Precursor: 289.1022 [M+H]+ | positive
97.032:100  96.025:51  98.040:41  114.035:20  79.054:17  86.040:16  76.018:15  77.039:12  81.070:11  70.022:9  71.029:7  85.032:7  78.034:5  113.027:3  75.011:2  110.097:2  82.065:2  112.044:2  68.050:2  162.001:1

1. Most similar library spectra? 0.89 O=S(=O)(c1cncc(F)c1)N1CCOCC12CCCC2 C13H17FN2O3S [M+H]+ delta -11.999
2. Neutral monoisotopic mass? 288.0944
3. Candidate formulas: C12H17FN2O3S (+1.8 ppm), C11H19ClF2O4 (+3.2 ppm), C13H10F2N6 (+4.9 ppm), C9H15F3N2O5 (+5.6 ppm), C12H12N6O3 (-7.5 ppm); 44 CHNOPSFCl formulas within 10 ppm
4. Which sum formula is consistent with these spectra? C12H17FN2O3S
5. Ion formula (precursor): C12H18FN2O3S+
6. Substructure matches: alcohol; sulfonamide; pyridine; aryl fluoride
7. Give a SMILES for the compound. CN(CC1(O)CCCC1)S(=O)(=O)c1cncc(F)c1
8. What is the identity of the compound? 5-fluoro-N-[(1-hydroxycyclopentyl)methyl]-N-methylpyridine-3-sulfonamide
9. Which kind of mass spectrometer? Bruker timsTOF Pro 2
10. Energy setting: 60 eV
11. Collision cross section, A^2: 164.0
